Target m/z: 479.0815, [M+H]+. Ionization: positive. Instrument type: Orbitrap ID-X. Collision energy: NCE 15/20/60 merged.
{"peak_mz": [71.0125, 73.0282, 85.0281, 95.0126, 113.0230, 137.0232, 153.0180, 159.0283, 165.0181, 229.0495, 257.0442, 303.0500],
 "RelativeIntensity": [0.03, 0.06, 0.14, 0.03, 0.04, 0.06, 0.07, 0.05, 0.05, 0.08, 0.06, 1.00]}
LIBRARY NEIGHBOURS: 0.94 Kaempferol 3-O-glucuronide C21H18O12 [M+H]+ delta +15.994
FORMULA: C21H18O13
CLASS: Phenylpropanoids and polyketides > Flavonoids > Flavonoid glycosides
NP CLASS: Shikimates and Phenylpropanoids; Flavonoids; Flavonols
NAME: quercetin 3-O-glucuronide
SMILES: O=C(O)C1OC(Oc2c(-c3ccc(O)c(O)c3)oc3cc(O)cc(O)c3c2=O)C(O)C(O)C1O
